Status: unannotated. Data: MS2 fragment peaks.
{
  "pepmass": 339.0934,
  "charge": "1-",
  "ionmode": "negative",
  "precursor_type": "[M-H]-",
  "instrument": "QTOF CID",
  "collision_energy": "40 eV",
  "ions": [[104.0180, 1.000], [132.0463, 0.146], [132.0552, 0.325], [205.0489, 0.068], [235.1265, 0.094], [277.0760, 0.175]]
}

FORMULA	C16H21ClN2O2S
SMILES	O=C(NCC1(O)CCSC1)NCC1(c2ccc(Cl)cc2)CC1
